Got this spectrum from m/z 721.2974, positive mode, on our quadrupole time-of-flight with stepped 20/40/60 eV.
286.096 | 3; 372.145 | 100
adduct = [2M+Na]+
formula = C19H19N5O2
smiles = N(C(=O)c1cn2ccc(C)cc2n1)c1ccccc1CN1CCNC1=O
